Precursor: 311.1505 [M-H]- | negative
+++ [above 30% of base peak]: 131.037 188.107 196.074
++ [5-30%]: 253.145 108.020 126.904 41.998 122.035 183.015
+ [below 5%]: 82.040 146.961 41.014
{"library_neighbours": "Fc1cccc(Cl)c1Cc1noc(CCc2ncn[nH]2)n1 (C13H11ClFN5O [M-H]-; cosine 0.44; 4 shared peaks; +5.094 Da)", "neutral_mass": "312.1586", "candidate_formulas": "C14H24ClF3N2 (-0.8 ppm), C17H28OS2 (-1.2 ppm), C14H26F2O3S (+2.3 ppm), C17H20N4O2 (-2.7 ppm); 17 CHNOPSFCl formulas within 5 ppm", "formula": "C17H20N4O2", "groups": "amide, benzene ring, indole, pyrazole", "smiles": "CC(C)Cn1ccc2c(OCC(=O)Nc3ccn[nH]3)cccc21", "instrument": "Orbitrap ID-X", "collision_energy": "NCE 60%"}
